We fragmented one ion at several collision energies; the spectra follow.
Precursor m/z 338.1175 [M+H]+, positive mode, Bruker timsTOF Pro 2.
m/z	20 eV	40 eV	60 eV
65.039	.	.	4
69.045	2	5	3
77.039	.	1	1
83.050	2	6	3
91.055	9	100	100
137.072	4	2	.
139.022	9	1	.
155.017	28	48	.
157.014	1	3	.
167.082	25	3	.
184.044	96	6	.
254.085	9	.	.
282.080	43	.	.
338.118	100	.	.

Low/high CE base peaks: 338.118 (C15H20N3O4S+) / 91.055 (C7H7+).
1. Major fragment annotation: 184.044 C8H10NO2S+; 167.082 C8H11N2O2+; 155.017 C7H7O2S+; 91.055 C7H7+
2. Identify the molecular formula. C15H19N3O4S
3. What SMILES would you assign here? Cc1noc(C2OCCC2CNS(=O)(=O)c2ccccc2C)n1
